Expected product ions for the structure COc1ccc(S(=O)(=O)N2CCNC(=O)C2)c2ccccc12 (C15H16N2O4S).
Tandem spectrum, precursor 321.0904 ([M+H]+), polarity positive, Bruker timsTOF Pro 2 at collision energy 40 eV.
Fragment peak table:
n	m/e	int %
1	114.046	4
2	115.055	2
3	127.055	17
4	128.063	4
5	129.069	2
6	135.022	2
7	142.042	13
8	145.065	10
9	157.065	99
10	173.060	100
Collision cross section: 175.1
